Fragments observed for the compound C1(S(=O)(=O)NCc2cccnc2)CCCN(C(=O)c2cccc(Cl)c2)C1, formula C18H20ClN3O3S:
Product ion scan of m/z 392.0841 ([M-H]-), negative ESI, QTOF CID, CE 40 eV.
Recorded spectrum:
63.963: 27, 64.971: 46, 78.035: 14, 107.062: 5
153.013: 29, 171.023: 100
